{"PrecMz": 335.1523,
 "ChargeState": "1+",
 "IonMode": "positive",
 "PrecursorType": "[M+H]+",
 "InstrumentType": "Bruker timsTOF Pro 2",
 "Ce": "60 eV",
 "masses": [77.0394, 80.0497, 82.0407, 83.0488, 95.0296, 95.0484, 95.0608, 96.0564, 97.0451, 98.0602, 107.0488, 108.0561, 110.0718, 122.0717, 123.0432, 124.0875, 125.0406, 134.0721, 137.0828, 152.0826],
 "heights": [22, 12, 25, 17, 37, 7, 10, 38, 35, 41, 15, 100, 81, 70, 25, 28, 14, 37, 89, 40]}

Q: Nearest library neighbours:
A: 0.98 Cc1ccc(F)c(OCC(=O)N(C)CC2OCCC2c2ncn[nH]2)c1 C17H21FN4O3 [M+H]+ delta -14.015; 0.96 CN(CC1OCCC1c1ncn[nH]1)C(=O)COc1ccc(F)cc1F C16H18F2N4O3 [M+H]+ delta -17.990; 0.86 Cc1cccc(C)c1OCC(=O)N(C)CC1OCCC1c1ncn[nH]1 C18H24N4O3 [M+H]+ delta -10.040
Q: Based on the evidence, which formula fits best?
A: C16H19FN4O3
Q: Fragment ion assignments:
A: 122.0717 C6H8N3+; 110.0718 C5H8N3+; 108.0561 C5H6N3+
Q: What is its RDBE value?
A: 9
Q: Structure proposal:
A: Fc1ccccc1OCC(=O)N(C)CC1OCCC1c1ncn[nH]1
